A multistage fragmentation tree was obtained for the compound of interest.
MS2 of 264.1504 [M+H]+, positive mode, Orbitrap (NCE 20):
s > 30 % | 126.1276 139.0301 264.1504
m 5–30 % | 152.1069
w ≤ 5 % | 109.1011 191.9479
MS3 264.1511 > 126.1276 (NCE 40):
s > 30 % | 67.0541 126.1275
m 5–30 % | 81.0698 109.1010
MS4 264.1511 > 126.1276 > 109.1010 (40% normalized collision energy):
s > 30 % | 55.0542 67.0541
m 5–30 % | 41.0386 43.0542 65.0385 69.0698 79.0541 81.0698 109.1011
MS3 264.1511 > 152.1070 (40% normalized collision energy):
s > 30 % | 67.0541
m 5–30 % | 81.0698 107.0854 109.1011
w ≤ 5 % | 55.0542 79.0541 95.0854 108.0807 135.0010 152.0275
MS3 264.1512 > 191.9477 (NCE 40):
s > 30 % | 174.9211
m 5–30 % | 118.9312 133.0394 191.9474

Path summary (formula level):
C14H19FN3O+ -(C6H3FN2O)-> C8H16N+ -(H3N)-> C8H13+
C14H19FN3O+ -(C5H5FN2)-> C9H14NO+
Which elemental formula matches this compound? C14H18FN3O. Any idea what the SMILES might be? O=C(Nc1ccc(F)nc1)N1CC2CCCC(C2)C1.
